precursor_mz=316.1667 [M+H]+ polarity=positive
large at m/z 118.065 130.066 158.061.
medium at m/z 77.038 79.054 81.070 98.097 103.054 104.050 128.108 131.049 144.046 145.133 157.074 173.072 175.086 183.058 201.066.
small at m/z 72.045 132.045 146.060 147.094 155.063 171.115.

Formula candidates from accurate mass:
C10H27ClN5O2P (+1.1 ppm), C17H21N3O3 (+3.6 ppm), C11H23F2N3O5 (-3.7 ppm), C10H18FN9O2 (+8.5 ppm); 33 CHNOPSFCl formulas within 10 ppm
What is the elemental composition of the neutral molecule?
C17H21N3O3
Fragment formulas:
158.061 C10H8NO+; 130.066 C9H8N+; 118.065 C8H8N+
Which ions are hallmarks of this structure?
77.038 = phenyl
What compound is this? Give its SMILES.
O=C(NCc1cc(-c2ccccc2)no1)NC1CCC(O)CC1
Which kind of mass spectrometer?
Bruker timsTOF Pro 2
CE:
40 eV
CCS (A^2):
182.8
